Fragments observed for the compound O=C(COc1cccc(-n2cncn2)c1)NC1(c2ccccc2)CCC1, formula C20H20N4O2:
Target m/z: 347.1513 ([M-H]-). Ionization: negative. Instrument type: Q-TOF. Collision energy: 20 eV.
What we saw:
- moz = 160.0519 intensity = 999 id = C8H6N3O-
- moz = 200.0465 intensity = 72 id = C10H6N3O2-
- moz = 261.1135 intensity = 132 id = C16H13N4-
- moz = 289.1459 intensity = 108 id = C18H17N4-
- moz = 319.1198 intensity = 88 id = C18H15N4O2-
- moz = 347.1513 intensity = 137 id = C20H19N4O2-
